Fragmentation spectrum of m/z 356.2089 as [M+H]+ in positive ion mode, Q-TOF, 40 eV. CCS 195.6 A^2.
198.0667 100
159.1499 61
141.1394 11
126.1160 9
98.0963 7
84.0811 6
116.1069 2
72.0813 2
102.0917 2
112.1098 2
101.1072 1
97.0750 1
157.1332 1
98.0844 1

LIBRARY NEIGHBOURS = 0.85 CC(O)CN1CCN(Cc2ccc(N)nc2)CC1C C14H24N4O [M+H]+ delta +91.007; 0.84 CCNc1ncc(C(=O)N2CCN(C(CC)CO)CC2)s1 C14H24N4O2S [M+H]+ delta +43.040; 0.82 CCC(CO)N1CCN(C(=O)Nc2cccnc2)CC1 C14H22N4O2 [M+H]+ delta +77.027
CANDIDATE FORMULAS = C19H25N5O2 (+2.2 ppm), C19H33NOS2 (+3.6 ppm), C14H25F4N5O (+5.9 ppm); 33 CHNOPSFCl formulas within 10 ppm
FORMULA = C19H25N5O2
FRAGMENTS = 198.0667 C11H8N3O+, 159.1499 C8H19N2O+, 141.1394 C8H17N2+
RDBE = 10
SMILES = CC(O)CN1CCN(C(=O)Nc2cnc(-c3ccccc3)nc2)C(C)C1
